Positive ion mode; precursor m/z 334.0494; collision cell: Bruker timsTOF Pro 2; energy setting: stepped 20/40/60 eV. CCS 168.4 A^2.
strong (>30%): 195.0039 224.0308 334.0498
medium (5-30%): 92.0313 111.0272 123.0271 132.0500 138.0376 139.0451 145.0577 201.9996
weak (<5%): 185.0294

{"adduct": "[M+H]+", "formula": "C12H13F2N3O2S2", "smiles": "O=S(=O)(c1cnn(CC(F)F)c1)N1CCc2sccc2C1"}
